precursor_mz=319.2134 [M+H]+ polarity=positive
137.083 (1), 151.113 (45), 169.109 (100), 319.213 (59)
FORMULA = C17H26N4O2
SMILES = COC1CC(c2ncn[nH]2)N(C(=O)C=C2CCC(C)(C)CC2)C1
INSTRUMENT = Bruker timsTOF Pro 2
COLLISION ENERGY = 20 eV
CCS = 182.4
